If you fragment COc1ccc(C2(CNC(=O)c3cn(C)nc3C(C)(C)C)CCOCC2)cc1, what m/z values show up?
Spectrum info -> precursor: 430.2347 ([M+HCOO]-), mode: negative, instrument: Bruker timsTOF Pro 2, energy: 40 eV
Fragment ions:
5 to 30%: [161.095 [C11H13O-],191.107 [C12H15O2-]]
over 30%: [176.082 [C9H10N3O-],384.225]
Collision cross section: 206.6
